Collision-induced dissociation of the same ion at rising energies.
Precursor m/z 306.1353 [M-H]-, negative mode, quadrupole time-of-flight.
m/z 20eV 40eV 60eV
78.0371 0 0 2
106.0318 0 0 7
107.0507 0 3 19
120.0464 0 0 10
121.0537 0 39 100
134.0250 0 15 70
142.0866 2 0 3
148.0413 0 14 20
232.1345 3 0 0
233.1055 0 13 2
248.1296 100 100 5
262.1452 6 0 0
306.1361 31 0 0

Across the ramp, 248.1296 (C14H18NO3-) is the base peak at the low end and 121.0537 (C7H7NO-) at the high end.
Question: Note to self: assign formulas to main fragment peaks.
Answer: 248.1296 C14H18NO3-; 233.1055 C13H15NO3-; 148.0413 C8H6NO2-; 134.0250 C7H4NO2-; 121.0537 C7H7NO-; 120.0464 C7H6NO-; 107.0507 C7H7O-
Question: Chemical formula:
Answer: C16H21NO5
Question: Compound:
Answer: 2-[3-methyl-4-(3-methyloxane-3-amido)phenoxy]acetic acid
Question: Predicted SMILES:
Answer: Cc1cc(OCC(=O)O)ccc1NC(=O)C1(C)CCCOC1
